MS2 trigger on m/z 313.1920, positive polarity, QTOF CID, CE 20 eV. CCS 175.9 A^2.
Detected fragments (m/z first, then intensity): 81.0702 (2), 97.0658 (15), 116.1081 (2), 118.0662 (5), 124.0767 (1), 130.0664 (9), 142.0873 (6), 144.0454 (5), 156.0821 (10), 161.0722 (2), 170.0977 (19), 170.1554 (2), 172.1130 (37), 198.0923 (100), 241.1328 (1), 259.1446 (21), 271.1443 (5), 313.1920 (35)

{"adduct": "[M+H]+", "formula": "C19H24N2O2", "smiles": "O=C(NCCC1CCCO1)c1cc2ccccc2n1CC1CC1"}
